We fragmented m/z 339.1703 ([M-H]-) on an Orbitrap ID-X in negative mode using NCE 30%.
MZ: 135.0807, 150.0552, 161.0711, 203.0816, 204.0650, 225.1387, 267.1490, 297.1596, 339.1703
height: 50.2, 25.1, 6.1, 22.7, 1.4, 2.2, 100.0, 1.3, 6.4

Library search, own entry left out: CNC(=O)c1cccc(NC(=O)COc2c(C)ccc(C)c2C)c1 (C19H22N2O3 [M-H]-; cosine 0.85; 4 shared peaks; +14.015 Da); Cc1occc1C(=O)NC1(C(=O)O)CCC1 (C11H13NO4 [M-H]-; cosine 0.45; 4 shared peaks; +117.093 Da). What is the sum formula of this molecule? C20H24N2O3. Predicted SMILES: CC(=O)Nc1cccc(NC(=O)C(C)Oc2ccc(C(C)C)cc2)c1.
